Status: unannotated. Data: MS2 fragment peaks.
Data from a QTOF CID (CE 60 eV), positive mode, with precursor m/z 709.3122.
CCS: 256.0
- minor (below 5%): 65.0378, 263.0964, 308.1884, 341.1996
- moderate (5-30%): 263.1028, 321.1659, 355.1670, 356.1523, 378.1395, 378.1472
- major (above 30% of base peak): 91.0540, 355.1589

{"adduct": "[2M+H]+", "fragments": "355.1589 C19H23N4OS+; 263.0964 C12H15N4OS+; 91.0540 C7H7+; 65.0378 C5H5+", "formula": "C19H22N4OS", "groups": "lactam; thioether; benzene ring; piperidine", "smiles": "O=C1CC2(CCCN(c3cncc(SCc4ccccc4)n3)C2)CN1", "name": "7-[6-(benzylsulfanyl)pyrazin-2-yl]-2,7-diazaspiro[4.5]decan-3-one"}
